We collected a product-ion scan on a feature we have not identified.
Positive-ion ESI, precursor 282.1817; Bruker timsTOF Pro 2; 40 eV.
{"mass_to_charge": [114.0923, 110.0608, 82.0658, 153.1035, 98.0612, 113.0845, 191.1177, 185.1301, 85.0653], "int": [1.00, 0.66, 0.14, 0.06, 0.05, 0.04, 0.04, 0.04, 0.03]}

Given [M+H]+, one obtains M = 282.1817 - 1.0073 = 281.1744 Da.
How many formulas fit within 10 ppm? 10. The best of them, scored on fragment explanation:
C14H23N3O3 +1.7 ppm, 98%
C11H24FN3O4 -2.4 ppm, 52%
C8H24N7O2P +5.4 ppm, 61%
Flag: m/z 185.1301 has no C8H24N7O2P-derived formula; C14H23N3O3 gives C9H17N2O2+.
In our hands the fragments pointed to C14H23N3O3: +1.7 ppm, RDBE 5.
The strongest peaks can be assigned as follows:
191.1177 C11H15N2O+, loss of C3H9NO2
153.1035 C8H13N2O+, loss of C6H11NO2
114.0923 C6H12NO+, loss of C8H12N2O2
113.0845 C6H11NO+, loss of C8H13N2O2
110.0608 C6H8NO+, loss of C8H16N2O2
98.0612 C5H8NO+, loss of C9H16N2O2
82.0658 C5H8N+, loss of C9H16N2O3
Parts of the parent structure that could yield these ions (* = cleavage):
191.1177 *CC1(*)CCCN1Cc1nc(C)c(C)o1
114.0923 *N1CCCC1(*)COC
113.0845 *N1CCCC1(*)COC
110.0608 *Cc1nc(C)c(C)o1
The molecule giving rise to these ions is Cc1oc(CN2CCCC2(COC)C(=O)NC)nc1C (C14H23N3O3).
